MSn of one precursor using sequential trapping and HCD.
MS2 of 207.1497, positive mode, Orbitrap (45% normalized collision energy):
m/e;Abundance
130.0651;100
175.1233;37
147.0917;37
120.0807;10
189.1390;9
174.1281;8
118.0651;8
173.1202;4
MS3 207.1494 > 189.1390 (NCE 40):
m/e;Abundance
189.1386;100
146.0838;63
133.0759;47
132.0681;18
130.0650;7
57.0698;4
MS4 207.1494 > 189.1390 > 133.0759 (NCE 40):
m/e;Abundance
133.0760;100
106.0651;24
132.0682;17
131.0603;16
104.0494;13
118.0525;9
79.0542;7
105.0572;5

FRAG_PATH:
C12H19N2O+ -(H2O)-> C12H17N2+ -(C4H8)-> C8H9N2+
Question: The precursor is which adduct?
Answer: [M+H]+
Question: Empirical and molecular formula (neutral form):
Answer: C12H18N2O
Question: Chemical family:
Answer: Toluenes
Question: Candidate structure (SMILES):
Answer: CCCCc1ccc(N=CNO)c(C)c1
